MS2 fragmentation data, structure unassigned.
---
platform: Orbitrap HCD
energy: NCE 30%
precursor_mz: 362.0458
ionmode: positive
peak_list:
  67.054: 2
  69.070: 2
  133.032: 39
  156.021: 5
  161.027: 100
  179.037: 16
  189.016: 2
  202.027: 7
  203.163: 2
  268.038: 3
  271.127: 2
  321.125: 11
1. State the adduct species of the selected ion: [M+H]+
2. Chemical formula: C14H16ClNO6S
3. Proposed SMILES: O=C(O)COc1ccc(NC(=O)CC2CCS(=O)(=O)C2)cc1Cl
